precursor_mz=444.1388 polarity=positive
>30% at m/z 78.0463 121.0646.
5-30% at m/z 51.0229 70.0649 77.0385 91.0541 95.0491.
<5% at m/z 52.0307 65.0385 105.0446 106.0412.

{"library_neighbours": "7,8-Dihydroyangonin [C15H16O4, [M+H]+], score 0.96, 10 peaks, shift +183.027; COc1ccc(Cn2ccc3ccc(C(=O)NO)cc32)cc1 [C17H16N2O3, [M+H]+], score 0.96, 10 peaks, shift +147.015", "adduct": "[M+H]+", "neutral_mass": "443.1315", "formula": "C22H22FN3O4S", "smiles": "c1ccc(F)c(NS(=O)(=O)c2c[nH]c(C(=O)N(Cc3ccc(OC)cc3)C3CC3)c2)c1", "instrument": "Orbitrap ID-X, MSn scans merged into one pseudo-MS2", "collision_energy": "merged NCE 15/20/40/60"}
